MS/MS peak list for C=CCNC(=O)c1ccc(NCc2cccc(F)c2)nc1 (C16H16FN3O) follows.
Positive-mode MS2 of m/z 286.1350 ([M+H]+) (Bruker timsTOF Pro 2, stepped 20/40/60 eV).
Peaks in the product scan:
msms = {
    109.045: 100,
    286.135: 29,
    203.099: 16,
    83.029: 16,
    121.040: 11
}
